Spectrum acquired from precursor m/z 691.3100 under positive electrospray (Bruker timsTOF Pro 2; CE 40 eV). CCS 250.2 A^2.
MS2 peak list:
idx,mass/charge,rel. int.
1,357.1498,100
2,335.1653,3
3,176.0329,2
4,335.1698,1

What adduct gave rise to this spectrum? [2M+Na]+
Computed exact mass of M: 334.1605
Chemical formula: C17H20F2N4O
